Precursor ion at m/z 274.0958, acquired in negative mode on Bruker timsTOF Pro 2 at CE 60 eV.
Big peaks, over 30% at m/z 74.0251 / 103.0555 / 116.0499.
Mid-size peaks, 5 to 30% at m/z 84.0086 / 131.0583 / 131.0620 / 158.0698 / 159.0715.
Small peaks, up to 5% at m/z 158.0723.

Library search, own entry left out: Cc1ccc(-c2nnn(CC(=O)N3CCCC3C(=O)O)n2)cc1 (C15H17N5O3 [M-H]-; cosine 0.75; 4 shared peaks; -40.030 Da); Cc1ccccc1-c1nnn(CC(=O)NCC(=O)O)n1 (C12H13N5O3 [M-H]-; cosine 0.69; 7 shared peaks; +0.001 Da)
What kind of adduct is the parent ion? [M-H]-
neutral_monoisotopic_mass: 275.1018
From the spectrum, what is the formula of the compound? C12H13N5O3
Putative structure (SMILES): Cc1ccc(-c2nnn(CC(=O)NCC(=O)O)n2)cc1
